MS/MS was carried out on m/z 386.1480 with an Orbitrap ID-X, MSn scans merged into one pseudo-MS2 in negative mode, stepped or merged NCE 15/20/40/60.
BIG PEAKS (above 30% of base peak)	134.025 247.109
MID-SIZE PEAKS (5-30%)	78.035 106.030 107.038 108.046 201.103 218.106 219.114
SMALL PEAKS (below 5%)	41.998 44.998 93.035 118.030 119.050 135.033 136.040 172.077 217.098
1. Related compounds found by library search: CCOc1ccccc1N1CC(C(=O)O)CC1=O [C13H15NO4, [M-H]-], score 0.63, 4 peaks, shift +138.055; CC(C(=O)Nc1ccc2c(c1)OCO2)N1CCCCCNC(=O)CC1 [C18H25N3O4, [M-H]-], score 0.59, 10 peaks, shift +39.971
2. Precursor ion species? [M-H]-
3. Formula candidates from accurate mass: C18H21N5O5 (+2.6 ppm), C16H29ClF2NO3P (+2.9 ppm), C14H26FNO10 (+3.1 ppm); 43 CHNOPSFCl formulas within 5 ppm
4. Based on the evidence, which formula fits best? C18H21N5O5
5. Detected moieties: amide; urea; benzene ring; piperidine
6. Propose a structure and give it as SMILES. Cc1noc(CNC(=O)N2CCC(C(=O)Nc3ccc4c(c3)OCO4)CC2)n1
